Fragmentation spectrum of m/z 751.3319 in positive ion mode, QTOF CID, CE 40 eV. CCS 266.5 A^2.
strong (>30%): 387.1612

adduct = [2M+Na]+
neutral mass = 364.1711
formula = C18H22F2N4O2
